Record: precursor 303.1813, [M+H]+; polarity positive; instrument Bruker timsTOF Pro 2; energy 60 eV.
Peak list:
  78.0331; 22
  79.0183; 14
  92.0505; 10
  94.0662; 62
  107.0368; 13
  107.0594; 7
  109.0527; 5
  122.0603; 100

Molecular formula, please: C16H22N4O2. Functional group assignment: alcohol, methoxy, tertiary amine, pyridine, pyrrolidine, pyrazole. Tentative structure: COc1ccc(CN2CC(CO)C(c3cnn(C)c3)C2)cn1. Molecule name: [(3S,4R)-1-[(6-methoxypyridin-3-yl)methyl]-4-(1-methyl-1H-pyrazol-4-yl)pyrrolidin-3-yl]methanol.
